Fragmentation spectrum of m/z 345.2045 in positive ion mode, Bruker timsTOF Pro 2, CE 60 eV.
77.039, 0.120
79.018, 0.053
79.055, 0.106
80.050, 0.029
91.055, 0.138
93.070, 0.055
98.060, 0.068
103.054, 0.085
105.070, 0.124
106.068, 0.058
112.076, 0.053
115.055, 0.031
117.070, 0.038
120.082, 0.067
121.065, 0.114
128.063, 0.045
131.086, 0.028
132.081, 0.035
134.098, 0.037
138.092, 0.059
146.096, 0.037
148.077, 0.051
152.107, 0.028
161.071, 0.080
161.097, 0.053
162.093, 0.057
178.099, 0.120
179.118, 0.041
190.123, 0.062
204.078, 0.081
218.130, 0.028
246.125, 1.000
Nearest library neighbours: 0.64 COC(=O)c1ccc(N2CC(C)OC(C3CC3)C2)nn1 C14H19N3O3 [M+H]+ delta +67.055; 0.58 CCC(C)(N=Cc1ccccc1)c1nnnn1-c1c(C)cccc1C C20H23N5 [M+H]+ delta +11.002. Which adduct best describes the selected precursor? [M+H]+. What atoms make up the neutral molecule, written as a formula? C17H24N6O2. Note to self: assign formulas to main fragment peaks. 246.125 C13H16N3O2+, 204.078 C10H10N3O2+, 178.099 C9H12N3O+, 161.071 C9H9N2O+, 121.065 C8H9O+. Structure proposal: Cc1nccn1CCCC(=O)N1CCCC(c2cc(C(N)=O)[nH]n2)C1.
